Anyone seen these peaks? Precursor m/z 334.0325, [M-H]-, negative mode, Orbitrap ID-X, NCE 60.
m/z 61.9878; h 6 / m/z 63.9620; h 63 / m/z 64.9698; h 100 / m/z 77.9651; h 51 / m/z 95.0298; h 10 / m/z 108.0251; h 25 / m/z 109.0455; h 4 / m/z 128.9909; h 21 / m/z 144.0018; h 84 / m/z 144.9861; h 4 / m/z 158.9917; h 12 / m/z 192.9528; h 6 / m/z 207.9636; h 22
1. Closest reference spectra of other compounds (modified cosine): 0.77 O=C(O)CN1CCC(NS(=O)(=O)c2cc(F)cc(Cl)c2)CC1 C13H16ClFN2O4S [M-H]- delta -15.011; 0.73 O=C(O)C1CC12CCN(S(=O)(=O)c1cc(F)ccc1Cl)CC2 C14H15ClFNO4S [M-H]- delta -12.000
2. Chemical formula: C13H15ClFNO4S
3. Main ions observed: 77.9651 NO2S-; 64.9698 HO2S-; 63.9620 O2S-
4. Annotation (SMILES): O=C(O)CCC1CCCN1S(=O)(=O)c1cc(F)ccc1Cl
